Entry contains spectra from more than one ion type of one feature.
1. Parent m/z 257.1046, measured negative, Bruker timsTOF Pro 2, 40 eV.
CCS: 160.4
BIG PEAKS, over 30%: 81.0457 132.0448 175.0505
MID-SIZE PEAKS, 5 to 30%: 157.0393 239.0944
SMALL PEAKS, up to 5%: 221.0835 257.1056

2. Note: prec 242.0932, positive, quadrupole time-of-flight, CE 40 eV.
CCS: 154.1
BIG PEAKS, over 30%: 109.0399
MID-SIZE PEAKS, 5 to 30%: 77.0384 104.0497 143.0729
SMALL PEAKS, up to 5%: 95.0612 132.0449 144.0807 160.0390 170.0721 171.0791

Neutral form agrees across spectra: 258.1119 from 257.1046 as [M-H]-, 258.1125 from 242.0932 as [M+H-NH3]+.
formula: C13H14N4O2
fragments: from the [M+H-NH3]+ precursor, 160.0390 C9H6NO2+, 109.0399 C5H5N2O+, 104.0497 C7H6N+, 77.0384 C6H5+
smiles: c1(C(=O)Nc2cc(C(N)=O)ccc2C)ccnn1C
